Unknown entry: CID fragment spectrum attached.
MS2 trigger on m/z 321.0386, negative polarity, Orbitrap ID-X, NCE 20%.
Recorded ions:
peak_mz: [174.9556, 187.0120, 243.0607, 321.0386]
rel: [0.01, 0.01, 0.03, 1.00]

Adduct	[M-H]-
Formula	C11H15FN2O4S2
Smiles	CS(=O)(=O)Nc1ccc(S(=O)(=O)N2CCCC2)c(F)c1
